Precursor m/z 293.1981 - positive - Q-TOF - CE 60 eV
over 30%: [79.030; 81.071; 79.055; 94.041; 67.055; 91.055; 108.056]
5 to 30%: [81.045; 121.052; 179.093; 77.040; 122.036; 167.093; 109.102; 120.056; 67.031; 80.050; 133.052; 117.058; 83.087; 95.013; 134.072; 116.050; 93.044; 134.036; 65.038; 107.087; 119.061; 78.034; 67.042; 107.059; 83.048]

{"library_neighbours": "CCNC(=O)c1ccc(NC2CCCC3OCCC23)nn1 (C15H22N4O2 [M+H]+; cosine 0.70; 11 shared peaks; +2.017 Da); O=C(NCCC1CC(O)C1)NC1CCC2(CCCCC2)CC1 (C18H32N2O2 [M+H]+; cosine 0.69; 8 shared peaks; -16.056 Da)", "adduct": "[M+H]+", "candidate_formulas": "C12H25FN4O3 (-0.8 ppm), C13H29N2O3P (-2.6 ppm), C15H24N4O2 (+3.1 ppm), C10H25ClN8 (+6.0 ppm), C8H21FN10O (+8.4 ppm); 11 CHNOPSFCl formulas within 10 ppm", "formula": "C15H24N4O2", "smiles": "CCNC(=O)c1ccc(NCC2CCOC2C(C)C)nn1"}
